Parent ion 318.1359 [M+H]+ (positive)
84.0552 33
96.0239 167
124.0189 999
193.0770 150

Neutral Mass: 317.1288
Candidate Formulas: C15H16FN5O2 (-0.6 ppm), C12H20ClF4N3 (+1.4 ppm), C7H18ClF2N9O (-1.5 ppm), C10H16F5N5O (+3.5 ppm), C12H22F3NO3S (+4.3 ppm); 22 CHNOPSFCl formulas within 5 ppm
Formula: C15H16FN5O2
Smiles: CC(=O)Nc1cnn(C2CCN(C(=O)c3ccncc3F)C2)c1
Instrument: Orbitrap ID-X
Collision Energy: NCE 60%
